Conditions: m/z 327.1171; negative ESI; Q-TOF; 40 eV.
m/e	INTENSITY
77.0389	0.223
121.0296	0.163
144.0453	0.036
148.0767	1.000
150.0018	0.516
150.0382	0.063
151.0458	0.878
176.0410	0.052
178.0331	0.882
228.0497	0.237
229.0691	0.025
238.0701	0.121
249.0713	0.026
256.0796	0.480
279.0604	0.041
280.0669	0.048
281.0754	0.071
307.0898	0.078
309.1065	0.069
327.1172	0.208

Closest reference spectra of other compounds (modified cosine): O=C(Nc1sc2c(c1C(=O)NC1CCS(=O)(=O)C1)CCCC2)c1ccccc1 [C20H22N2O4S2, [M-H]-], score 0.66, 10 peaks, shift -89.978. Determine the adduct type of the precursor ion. [M-H]-. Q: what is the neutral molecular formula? C18H20N2O2S. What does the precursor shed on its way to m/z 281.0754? C2H6O. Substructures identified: amide; benzene ring; thiophene. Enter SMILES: CCNC(=O)c1c(NC(=O)c2ccccc2)sc2c1CCCC2.
